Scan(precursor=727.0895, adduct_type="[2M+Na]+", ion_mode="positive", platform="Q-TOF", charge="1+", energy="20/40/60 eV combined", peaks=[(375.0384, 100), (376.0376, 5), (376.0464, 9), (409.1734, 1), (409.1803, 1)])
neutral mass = 352.0493
formula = C16H11F3N2O2S
